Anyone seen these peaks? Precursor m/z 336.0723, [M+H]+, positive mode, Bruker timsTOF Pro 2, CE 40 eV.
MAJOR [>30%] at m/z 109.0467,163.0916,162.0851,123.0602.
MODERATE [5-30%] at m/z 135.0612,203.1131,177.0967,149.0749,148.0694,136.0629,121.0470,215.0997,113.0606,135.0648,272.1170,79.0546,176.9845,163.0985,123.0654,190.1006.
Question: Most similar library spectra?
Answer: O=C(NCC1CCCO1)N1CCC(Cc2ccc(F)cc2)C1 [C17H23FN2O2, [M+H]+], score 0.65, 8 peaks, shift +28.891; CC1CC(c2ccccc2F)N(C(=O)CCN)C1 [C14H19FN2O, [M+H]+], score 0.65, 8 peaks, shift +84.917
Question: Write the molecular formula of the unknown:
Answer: C13H15F2NO5S
Question: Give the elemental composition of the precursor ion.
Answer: C13H16F2NO5S+
Question: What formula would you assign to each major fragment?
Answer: 113.0606 C6H9O2+, 79.0546 C6H7+
Question: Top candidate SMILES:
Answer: C1COCCC1(CC(=O)O)NS(=O)(=O)c1cc(F)ccc1F
